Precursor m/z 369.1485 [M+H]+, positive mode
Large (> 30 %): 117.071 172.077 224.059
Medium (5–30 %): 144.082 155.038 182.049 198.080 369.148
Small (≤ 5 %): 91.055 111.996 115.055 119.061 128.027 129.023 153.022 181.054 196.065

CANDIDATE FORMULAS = C12H23Cl2FN8 (+1.5 ppm), C20H21ClN4O (+2.3 ppm), C19H21N4O2P (+2.7 ppm), C17H27ClF2O2S (+6.5 ppm), C14H26ClFN4O2S (-10.0 ppm); 99 CHNOPSFCl formulas within 10 ppm
FORMULA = C20H21ClN4O
RDBE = 12
SMILES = c1(N2CCN(C(=O)c3cc4c(C)c(C)ccc4[nH]3)CC2)ncccc1Cl
NAME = 2-[4-(3-chloropyridin-2-yl)piperazine-1-carbonyl]-4,5-dimethyl-1H-indole
INSTRUMENT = Bruker timsTOF Pro 2
COLLISION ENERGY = 20/40/60 eV combined
CCS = 188.7
